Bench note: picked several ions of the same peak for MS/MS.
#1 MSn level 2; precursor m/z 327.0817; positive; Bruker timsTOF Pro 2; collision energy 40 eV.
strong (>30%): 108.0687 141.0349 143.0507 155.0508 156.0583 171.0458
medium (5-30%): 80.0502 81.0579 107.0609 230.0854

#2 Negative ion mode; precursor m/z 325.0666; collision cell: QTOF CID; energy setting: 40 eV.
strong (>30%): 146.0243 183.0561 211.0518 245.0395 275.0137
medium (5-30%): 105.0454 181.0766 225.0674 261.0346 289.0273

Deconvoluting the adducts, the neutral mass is 326.0744 from 327.0817 as [M+H]+, 326.0739 from 325.0666 as [M-H]-.
1. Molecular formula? C14H15FN2O4S
2. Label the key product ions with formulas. from the [M-H]- precursor, 289.0273 C13H9N2O4S-, 275.0137 C12H7N2O4S-, 245.0395 C12H9N2O2S-, 105.0454 C6H5N2-
3. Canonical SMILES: COc1cc(F)c(S(=O)(=O)Nc2cc(C)ccn2)cc1OC
